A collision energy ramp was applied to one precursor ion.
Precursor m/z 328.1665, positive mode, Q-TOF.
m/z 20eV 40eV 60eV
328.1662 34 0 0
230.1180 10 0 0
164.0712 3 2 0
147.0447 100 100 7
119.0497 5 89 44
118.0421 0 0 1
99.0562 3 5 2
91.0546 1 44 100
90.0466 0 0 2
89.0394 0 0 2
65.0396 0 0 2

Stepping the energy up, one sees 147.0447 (C9H7O2+) lose its lead to 91.0546 (C7H7+).
Adduct: [M+H]+
Fragments: 147.0447 C9H7O2+; 119.0497 C8H7O+; 91.0546 C7H7+
Formula: C18H21N3O3
Smiles: Cn1cc(OC2CCCC2NC(=O)c2ccc3c(c2)COC3)cn1
